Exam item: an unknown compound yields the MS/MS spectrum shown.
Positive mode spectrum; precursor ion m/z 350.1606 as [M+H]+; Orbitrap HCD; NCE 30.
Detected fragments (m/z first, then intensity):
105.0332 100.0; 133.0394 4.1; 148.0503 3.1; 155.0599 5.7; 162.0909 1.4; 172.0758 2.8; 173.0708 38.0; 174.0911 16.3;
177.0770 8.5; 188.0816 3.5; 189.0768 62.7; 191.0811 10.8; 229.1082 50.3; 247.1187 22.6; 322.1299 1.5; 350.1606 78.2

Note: [M+H]+ assumed; M = 350.1606 - 1.0073 = 349.1533 Da.
My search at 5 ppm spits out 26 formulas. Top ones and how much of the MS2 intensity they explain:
C19H19N5O2 -1.6 ppm, 100%
C10H21FN9O2P -1.9 ppm, 98%
C16H20FN5O3 -4.9 ppm, 100%
Coverage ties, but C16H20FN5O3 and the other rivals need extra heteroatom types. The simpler C19H19N5O2 is right (-1.6 ppm; RDBE 13).
The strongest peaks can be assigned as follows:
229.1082 C12H13N4O+, loss of C7H7NO
189.0768 C9H9N4O+, loss of C10H11NO
188.0816 C10H10N3O+, loss of C9H10N2O
177.0770 C8H9N4O+, loss of C11H11NO
174.0911 C11H12NO+, loss of C8H8N4O
173.0708 C10H9N2O+, loss of C9H11N3O
155.0599 C10H7N2+, loss of C9H13N3O2
148.0503 C7H6N3O+, loss of C12H14N2O
105.0332 C7H5O+, loss of C12H15N5O; benzoyl
Confirmed: Cc1noc(-c2cccnc2N2CCC(NC(=O)c3ccccc3)C2)n1 (C19H19N5O2).
